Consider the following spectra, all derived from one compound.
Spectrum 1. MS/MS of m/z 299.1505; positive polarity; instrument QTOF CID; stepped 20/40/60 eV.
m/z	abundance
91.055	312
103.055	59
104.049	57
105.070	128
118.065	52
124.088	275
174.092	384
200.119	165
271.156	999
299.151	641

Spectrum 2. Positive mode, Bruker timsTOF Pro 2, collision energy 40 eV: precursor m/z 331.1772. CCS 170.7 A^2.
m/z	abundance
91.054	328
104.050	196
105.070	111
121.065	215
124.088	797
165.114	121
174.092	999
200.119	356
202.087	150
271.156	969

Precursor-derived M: 330.1694 from 299.1505 as [M+H-CH3OH]+; 330.1699 from 331.1772 as [M+H]+.
- Predicted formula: C17H22N4O3
- What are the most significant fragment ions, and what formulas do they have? from the [M+H-CH3OH]+ precursor, 271.156 C15H19N4O+, 174.092 C11H12NO+, 124.088 C6H10N3+, 105.070 C8H9+, 91.055 C7H7+
- Suggested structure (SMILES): CCc1n[nH]c(C2CN(C(=O)C(OC)c3ccccc3)CCO2)n1
